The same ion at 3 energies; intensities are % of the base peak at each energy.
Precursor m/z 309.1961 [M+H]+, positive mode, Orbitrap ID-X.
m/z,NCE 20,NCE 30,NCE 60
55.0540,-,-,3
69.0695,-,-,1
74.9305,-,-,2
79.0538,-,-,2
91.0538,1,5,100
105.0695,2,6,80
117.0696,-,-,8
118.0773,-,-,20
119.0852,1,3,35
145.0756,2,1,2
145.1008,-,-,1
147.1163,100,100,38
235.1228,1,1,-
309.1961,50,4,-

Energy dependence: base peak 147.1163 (C11H15+) at low CE -> 91.0538 (C7H7+) at high CE.
1. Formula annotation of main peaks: 147.1163 C11H15+, 119.0852 C9H11+, 118.0773 C9H10+, 105.0695 C8H9+, 91.0538 C7H7+
2. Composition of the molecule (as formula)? C20H24N2O
3. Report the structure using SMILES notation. C(C)(O)c1nc2ccccc2n1Cc1ccc(C(C)CC)cc1
